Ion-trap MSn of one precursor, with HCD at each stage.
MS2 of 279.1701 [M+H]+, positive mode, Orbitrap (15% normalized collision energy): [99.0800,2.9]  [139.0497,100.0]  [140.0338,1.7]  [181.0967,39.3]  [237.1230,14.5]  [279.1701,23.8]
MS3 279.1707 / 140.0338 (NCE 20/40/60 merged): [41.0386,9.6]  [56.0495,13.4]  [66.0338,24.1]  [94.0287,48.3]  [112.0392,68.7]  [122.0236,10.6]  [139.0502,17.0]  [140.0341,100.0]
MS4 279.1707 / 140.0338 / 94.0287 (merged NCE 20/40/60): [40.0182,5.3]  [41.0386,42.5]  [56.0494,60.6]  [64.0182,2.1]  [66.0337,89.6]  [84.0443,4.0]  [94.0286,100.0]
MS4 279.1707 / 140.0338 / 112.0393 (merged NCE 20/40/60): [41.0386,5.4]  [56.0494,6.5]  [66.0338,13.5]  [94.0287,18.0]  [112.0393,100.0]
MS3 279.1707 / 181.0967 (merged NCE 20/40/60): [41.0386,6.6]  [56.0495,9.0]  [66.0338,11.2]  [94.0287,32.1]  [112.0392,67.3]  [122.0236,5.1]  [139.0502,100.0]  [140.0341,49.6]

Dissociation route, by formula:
C15H23N2O3+, minus C6H10O gives C9H13N2O2+
Formula: C15H22N2O3
Smiles: CC(C)Oc1cccc(C(=O)NC2(C)CCOCC2)n1
